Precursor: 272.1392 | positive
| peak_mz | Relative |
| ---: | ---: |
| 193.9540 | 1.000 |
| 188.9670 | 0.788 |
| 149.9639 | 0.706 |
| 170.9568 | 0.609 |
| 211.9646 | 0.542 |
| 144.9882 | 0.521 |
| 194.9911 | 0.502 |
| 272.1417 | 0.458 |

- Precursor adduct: [M+H-H2O]+
- What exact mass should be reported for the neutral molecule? 289.1426
- Based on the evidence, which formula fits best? C15H19N3O3
- Instrument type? Orbitrap ID-X
- Collision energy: NCE 20
